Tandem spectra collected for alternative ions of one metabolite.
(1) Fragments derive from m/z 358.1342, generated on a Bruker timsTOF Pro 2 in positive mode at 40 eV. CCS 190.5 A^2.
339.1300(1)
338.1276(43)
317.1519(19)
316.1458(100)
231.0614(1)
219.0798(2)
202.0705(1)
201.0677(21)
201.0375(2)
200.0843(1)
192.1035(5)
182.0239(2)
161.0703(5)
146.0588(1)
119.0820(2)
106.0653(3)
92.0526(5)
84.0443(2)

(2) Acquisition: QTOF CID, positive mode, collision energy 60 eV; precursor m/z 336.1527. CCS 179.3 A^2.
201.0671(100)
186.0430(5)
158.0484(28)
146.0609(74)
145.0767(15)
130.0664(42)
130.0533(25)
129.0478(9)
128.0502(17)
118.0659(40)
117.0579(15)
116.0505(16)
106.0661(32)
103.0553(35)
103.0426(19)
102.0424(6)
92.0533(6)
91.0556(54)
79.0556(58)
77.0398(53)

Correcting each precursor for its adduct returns 335.1450 from 358.1342 as [M+Na]+, 335.1454 from 336.1527 as [M+H]+.
1. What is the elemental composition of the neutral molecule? C17H19F2N3O2
2. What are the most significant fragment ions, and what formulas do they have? from the [M+Na]+ precursor, 338.1276 C17H18FN3NaO2+; 316.1458 C17H19FN3O2+
3. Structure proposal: Cc1ccc(-n2[nH]c(C(=O)N3CCCCC3C(F)F)cc2=O)cc1
